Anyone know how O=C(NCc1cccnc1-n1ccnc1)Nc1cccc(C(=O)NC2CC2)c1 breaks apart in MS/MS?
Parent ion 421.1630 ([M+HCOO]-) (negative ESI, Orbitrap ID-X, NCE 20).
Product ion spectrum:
strong (>30%): 199.0627 175.0878 307.1201
medium (5-30%): 375.1573 67.0302 41.9984
weak (<5%): 173.0834
